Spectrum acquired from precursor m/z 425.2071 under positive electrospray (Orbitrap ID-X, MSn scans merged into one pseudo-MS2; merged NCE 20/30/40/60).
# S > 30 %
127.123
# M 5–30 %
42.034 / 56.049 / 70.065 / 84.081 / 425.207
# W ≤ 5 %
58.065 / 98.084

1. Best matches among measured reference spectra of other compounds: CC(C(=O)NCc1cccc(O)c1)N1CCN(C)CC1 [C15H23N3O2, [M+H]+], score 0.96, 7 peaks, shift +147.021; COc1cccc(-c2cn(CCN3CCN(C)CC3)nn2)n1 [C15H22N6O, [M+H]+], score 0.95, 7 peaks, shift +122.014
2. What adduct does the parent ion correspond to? [M+H]+
3. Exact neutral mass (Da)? 424.1998
4. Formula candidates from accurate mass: C24H28N2O5 (0.0 ppm), C20H24F4N6 (-0.1 ppm), C17H33F4O5P (-0.8 ppm); 64 CHNOPSFCl formulas within 5 ppm
5. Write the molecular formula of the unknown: C24H28N2O5
6. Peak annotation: 127.123 C7H15N2+; 84.081 C5H10N+; 70.065 C4H8N+; 56.049 C3H6N+; 42.034 C2H4N+
7. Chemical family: Phenylpropanoids and polyketides > Isoflavonoids
8. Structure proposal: COc1ccc(-c2coc3cc(OCCN4CCN(C)CC4)ccc3c2=O)cc1OC
